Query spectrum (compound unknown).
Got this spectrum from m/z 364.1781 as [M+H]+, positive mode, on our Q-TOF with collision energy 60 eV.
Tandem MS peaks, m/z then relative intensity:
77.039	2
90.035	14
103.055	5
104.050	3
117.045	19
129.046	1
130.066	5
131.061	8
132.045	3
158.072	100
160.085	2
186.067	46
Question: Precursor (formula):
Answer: C20H22N5O2+
Question: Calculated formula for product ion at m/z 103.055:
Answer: C8H7+
Question: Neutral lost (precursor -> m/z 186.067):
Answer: C10H14N2O
Question: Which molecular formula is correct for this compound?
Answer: C20H21N5O2
Question: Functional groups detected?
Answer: amide; benzene ring
Question: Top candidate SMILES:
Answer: Cc1nnc(-c2ccc(C(=O)Nc3ccc(CC(=O)N(C)C)cc3)cc2)[nH]1
